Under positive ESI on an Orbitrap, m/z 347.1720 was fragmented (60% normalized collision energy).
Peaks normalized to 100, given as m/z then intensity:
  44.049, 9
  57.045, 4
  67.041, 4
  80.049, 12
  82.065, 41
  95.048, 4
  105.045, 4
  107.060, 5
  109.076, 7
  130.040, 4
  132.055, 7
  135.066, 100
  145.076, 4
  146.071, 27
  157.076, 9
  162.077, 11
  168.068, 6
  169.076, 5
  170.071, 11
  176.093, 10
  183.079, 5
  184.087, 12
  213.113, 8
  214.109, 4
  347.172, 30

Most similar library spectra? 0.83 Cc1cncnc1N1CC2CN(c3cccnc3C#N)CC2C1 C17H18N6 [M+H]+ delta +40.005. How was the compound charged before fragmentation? [M+H]+. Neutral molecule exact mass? 346.1654. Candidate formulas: C9H24ClFN8O3 (+1.0 ppm), C17H22N4O4 (+1.8 ppm), C18H18N8 (-2.1 ppm), C15H24F2N4OS (+2.4 ppm), C11H24F2N4O6 (-4.8 ppm); 27 CHNOPSFCl formulas within 5 ppm. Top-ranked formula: C18H18N8. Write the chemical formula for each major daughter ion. 184.087 C11H10N3+; 146.071 C8H8N3+; 135.066 C6H7N4+; 82.065 C5H8N+; 80.049 C5H6N+. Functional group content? nitrile, pyridine, pyrrolidine. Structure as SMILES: Cc1nnc2ccc(N3CC4CN(c5cccnc5C#N)CC4C3)nn12.
